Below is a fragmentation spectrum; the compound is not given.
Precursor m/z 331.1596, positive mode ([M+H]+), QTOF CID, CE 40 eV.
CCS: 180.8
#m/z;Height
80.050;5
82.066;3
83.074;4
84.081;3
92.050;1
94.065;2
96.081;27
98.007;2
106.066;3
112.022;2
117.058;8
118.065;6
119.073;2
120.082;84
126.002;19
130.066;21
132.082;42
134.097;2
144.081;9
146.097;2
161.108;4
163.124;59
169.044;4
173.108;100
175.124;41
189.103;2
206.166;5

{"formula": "C17H22N4OS", "smiles": "CN(CC1CCN(C)C1c1cccnc1)C(=O)Nc1ccsc1"}
